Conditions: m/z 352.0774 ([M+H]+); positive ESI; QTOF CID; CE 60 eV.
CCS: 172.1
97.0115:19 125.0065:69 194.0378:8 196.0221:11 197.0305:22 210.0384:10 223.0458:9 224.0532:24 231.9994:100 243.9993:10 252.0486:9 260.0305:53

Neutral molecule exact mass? 351.0696. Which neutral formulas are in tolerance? C17H18ClNO3S (+1.5 ppm), C10H12F3N7O2S (-6.8 ppm), C18H8F3N5 (-8.7 ppm), C9H19F2N3O5S2 (-9.4 ppm), C11H7F6N7 (+9.7 ppm); 111 CHNOPSFCl formulas within 10 ppm. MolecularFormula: C17H18ClNO3S. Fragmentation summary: 260.0305 C14H11ClNS+, 231.9994 C12H7ClNS+, 224.0532 C14H10NS+, 125.0065 C6H5OS+, 97.0115 C5H5S+. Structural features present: amide; methoxy; benzene ring; thiophene; aryl chloride. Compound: 5-chloro-8-methoxy-1-[3-(methoxymethyl)thiophene-2-carbonyl]-1,2,3,4-tetrahydroquinoline. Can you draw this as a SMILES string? c1cc(Cl)c2c(c1OC)N(C(=O)c1sccc1COC)CCC2.
